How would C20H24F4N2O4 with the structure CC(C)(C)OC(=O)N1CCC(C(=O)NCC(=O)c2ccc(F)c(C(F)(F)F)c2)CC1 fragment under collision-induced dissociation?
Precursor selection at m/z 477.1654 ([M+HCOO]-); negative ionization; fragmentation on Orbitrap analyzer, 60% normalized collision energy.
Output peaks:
TALL (> 30 %): 220.0380 [C12H5F3N-],163.0167,331.1064,167.0817 | MEDIUM (5–30 %): 304.0954,313.0959,180.0256,303.1112,200.0318,41.9980 [CNO-] | SHORT (≤ 5 %): 44.9976 [CHO2-],207.0065,218.0228 [C12H3F3N-],256.0945,247.0252,139.0869
